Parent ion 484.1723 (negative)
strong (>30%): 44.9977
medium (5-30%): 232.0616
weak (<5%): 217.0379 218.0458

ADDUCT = [M+HCOO]-
NEUTRAL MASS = 439.1743
CANDIDATE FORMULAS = C23H25N3O6 (-0.5 ppm), C15H27ClFN7O5 (-1.2 ppm), C15H30Cl2F3N5O2 (+2.8 ppm); 85 CHNOPSFCl formulas within 5 ppm
FORMULA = C23H25N3O6
SMILES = COc1cccc(CNC(=O)Cn2nc(-c3cc(OC)c(OC)c(OC)c3)ccc2=O)c1
INSTRUMENT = Orbitrap ID-X
COLLISION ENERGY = NCE 60
